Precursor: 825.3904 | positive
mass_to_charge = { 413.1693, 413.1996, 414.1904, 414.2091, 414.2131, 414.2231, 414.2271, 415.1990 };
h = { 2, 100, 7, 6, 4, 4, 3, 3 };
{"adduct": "[2M+H]+", "formula": "C22H25FN4O3", "instrument": "Bruker timsTOF Pro 2", "collision_energy": "stepped 20/40/60 eV"}
